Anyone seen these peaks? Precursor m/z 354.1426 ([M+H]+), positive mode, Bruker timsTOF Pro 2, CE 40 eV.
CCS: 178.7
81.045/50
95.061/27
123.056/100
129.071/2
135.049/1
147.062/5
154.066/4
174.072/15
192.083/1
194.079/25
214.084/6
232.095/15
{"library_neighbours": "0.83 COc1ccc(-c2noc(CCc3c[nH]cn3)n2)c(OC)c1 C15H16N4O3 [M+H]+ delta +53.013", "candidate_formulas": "C9H20ClF4N7O (-0.2 ppm), C17H18F3N3O2 (+0.6 ppm), C15H23N5OS2 (+2.6 ppm); 65 CHNOPSFCl formulas within 10 ppm", "formula": "C17H18F3N3O2", "fragments": "232.095 C11H13F3NO+, 214.084 C11H11F3N+", "name": "1-{4-hydroxy-2-[2-(trifluoromethyl)phenyl]pyrrolidin-1-yl}-3-(1H-imidazol-4-yl)propan-1-one", "smiles": "c1nc(CCC(=O)N2CC(O)CC2c2ccccc2C(F)(F)F)c[nH]1"}
